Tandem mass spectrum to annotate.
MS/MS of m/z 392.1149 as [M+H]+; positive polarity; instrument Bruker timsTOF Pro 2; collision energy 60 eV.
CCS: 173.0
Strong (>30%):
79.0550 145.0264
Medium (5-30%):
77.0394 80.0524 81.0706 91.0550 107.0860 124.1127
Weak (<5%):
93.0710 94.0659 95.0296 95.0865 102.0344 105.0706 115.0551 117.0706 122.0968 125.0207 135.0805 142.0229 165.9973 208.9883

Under [M+H]+, neutral M equals 392.1149 - 1.0073 = 391.1076 Da.
Formula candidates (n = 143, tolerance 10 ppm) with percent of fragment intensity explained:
C12H18FN7O5S +0.5 ppm, 100%
C16H18F4N3O2P +0.9 ppm, 100%
C17H20F3NO4S +2.8 ppm, 100%
Tie-break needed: C17H20F3NO4S = C12H18FN7O5S on fragment coverage. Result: C17H20F3NO4S (+2.8 ppm, RDBE 7).
Assign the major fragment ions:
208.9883 C7H4F3O2S+, loss of C10H17NO2
145.0264 C7H4F3+, loss of C10H17NO4S
124.1127 C8H14N+, loss of C9H7F3O4S
107.0860 C8H11+, loss of C9H10F3NO4S
81.0706 C6H9+, loss of C11H12F3NO4S
Which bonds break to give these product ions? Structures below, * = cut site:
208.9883 *S(=O)(=O)c1ccccc1C(F)(F)F
145.0264 *c1ccccc1C(F)(F)F
124.1127 *C1CC2CCCCC2N1*
81.0706 *C1CCCCC1*
Formula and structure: C17H20F3NO4S; COC(=O)C1CC2CCCCC2N1S(=O)(=O)c1ccccc1C(F)(F)F
Any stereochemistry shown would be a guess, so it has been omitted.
